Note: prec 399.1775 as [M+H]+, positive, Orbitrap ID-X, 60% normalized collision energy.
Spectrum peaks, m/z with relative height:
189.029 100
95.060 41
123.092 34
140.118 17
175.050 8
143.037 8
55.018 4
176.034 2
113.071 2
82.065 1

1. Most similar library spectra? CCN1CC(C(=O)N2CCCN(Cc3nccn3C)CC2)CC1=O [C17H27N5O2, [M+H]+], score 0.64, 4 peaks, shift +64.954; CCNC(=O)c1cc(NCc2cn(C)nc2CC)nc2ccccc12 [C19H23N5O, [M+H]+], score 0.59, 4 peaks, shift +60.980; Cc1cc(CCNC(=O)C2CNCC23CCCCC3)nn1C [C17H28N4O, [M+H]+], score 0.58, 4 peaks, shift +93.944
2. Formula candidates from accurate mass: C19H22N6O4 (-0.1 ppm), C15H27FN2O9 (+0.4 ppm), C21H25F3O4 (-0.7 ppm), C22H21F3N4 (-4.0 ppm), C18H25F2N4O2P (+4.8 ppm); 56 CHNOPSFCl formulas within 5 ppm
3. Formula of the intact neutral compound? C19H22N6O4
4. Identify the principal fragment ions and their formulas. 189.029 C9H5N2O3+, 123.092 C7H11N2+, 95.060 C5H7N2+
5. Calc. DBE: 12
6. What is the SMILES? C(CC(=O)NCCCc1cn[nH]c1C)NC(=O)c1cc2cccc([N+](=O)[O-])c2[nH]1
